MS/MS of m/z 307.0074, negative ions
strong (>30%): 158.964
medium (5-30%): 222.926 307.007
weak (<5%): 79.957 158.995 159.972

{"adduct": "[M-H]-", "candidate_formulas": "C7H12ClF3N4S2 (+0.9 ppm), C17H6ClFN2O (-1.9 ppm), C11H14Cl2N2O2S (-2.0 ppm), C10H3ClF2N8 (+3.1 ppm), C12H9ClN4O2S (+3.9 ppm); 40 CHNOPSFCl formulas within 5 ppm", "formula": "C11H14Cl2N2O2S", "precursor_ion": "C11H13Cl2N2O2S-", "fragments": "222.926 C6H3Cl2NO2S-; 159.972 C6H4Cl2N-; 158.964 C6H3Cl2N-", "groups": "aniline nitrogen; sulfonamide; benzene ring; piperidine; aryl chloride", "smiles": "S(=O)(=O)(Nc1ccc(Cl)c(Cl)c1)N1CCCCC1", "instrument": "Orbitrap ID-X", "collision_energy": "NCE 45"}
